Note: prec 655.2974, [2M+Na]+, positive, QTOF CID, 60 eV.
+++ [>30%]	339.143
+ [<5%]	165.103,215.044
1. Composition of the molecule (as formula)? C16H20N4O3
2. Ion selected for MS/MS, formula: C32H40N8NaO6+
3. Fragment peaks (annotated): 339.143 C16H20N4NaO3+
4. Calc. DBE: 9
5. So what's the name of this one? N-(carbamoylmethyl)-N-cyclopentyl-2-(2-oxo-2,3-dihydro-1H-1,3-benzodiazol-1-yl)acetamide
6. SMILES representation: NC(=O)CN(C(=O)Cn1c(=O)[nH]c2ccccc21)C1CCCC1
